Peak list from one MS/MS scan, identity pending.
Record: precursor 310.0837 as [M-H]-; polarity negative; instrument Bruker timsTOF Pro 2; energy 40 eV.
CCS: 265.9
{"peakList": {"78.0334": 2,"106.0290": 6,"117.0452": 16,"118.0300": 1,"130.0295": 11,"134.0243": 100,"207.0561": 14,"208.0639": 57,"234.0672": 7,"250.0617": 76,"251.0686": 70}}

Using [M-H]-, the arithmetic 310.0837 + 1.0073 gives 311.0910 Da for M.
For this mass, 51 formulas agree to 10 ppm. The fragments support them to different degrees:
C9H13N9O2S -1.0 ppm, 100%
C16H13N3O4 +1.2 ppm, 100%
C11H14ClN7O2 +3.9 ppm, 100%
C10H14N7O3P +4.5 ppm, 100%
C9H10FN9O3 +6.1 ppm, 100%
Rather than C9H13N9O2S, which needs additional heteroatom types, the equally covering C16H13N3O4 is selected (+1.2 ppm, RDBE 12).
Sub-formulas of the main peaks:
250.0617 C14H8N3O2-, loss of C2H4O2
234.0672 C14H8N3O-, loss of C2H4O3
134.0243 C7H4NO2-, loss of C9H8N2O2
130.0295 C8H4NO-, loss of C8H8N2O3
117.0452 C7H5N2-, loss of C9H7NO4
106.0290 C6H4NO-, loss of C10H8N2O3
Fragmentation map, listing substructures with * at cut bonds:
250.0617 *Oc1ccc(NC(=O)c2cn3ccccc3n2)c(*)c1
234.0672 *c1ccc(NC(=O)c2cn3ccccc3n2)c(*)c1
134.0243 *Nc1ccc(*)cc1C(=O)O
117.0452 *c1cn2ccccc2n1
Final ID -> COc1ccc(NC(=O)c2cn3ccccc3n2)c(C(=O)O)c1 | C16H13N3O4
